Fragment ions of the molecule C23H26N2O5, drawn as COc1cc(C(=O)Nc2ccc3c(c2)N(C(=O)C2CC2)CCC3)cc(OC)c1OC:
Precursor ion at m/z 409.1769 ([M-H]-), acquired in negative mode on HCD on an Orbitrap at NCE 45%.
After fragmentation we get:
41.998, 2;
109.029, 2;
135.032, 3;
137.024, 13;
152.047, 5;
361.118, 2;
364.106, 8;
365.151, 3;
378.122, 7;
379.130, 100;
393.146, 12;
394.154, 13;
409.177, 9
